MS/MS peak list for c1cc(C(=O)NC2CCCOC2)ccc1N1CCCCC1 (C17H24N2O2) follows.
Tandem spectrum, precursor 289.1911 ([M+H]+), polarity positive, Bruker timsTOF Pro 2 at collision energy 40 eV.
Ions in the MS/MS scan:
94.066=3
106.066=15
118.065=3
120.045=25
132.045=37
146.060=8
149.072=16
162.079=3
162.129=8
188.108=17
205.134=5
233.129=100
247.146=3
289.192=85
CCS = 180.9
